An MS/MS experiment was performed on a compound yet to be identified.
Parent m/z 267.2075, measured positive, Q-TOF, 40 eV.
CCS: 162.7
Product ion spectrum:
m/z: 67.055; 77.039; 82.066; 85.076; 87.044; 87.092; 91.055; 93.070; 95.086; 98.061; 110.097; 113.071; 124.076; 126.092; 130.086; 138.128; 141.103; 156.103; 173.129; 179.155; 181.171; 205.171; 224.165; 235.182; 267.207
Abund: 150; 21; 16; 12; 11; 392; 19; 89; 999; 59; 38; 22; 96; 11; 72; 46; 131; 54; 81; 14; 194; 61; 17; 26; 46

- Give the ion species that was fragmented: [M+H]+
- What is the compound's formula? C15H26N2O2
- SMILES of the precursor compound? COCCC(=O)N1CCN(C2CC3CCC2C3)CC1
